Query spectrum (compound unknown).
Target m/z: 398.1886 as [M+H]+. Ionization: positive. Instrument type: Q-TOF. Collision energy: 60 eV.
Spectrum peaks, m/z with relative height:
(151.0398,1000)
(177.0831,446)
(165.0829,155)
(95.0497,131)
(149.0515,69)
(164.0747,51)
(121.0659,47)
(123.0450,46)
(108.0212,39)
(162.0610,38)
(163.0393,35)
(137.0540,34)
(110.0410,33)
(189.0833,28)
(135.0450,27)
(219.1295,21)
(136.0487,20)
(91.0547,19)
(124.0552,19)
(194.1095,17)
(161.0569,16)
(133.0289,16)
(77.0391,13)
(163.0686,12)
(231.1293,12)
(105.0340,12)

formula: C22H24FN3O3
smiles: O=C(NCCc1nc2cc(F)ccc2n1C)c1ccc(OC)cc1OCC1CC1
